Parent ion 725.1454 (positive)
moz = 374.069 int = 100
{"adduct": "[2M+Na]+", "formula": "C16H15ClFN3O3", "instrument": "Bruker timsTOF Pro 2", "collision_energy": "40 eV", "ccs": "268.1"}
